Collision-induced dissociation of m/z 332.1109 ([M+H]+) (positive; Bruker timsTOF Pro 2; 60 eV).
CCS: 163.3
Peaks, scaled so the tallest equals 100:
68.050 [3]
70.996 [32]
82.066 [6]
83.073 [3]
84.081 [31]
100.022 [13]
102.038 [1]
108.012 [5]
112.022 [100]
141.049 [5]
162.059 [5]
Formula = C13H21N3O3S2
Smiles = Cc1ncc(CN(C)C(=O)C2CCN(S(C)(=O)=O)CC2)s1
